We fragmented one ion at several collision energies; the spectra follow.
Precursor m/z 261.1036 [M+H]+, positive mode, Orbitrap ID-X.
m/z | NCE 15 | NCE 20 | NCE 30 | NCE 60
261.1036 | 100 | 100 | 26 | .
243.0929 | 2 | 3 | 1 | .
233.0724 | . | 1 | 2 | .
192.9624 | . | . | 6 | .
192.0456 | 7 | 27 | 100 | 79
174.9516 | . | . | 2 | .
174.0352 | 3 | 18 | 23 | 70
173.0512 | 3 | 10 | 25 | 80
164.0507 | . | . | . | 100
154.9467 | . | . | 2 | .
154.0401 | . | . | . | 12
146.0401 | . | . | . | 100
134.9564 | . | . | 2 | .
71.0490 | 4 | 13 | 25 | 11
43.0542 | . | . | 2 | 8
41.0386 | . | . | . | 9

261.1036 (C14H14FN2O2+) rules the low-energy spectrum, and 146.0401 (C9H5FN+) rules the high-energy one.
1. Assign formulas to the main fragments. 174.0352 C10H5FNO+, 173.0512 C10H6FN2+, 146.0401 C9H5FN+, 71.0490 C4H7O+
2. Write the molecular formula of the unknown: C14H13FN2O2
3. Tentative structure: O=C(NC1CCOC1)c1cc(F)cc2cccnc12
4. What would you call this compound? 6-fluoro-N-(oxolan-3-yl)quinoline-8-carboxamide
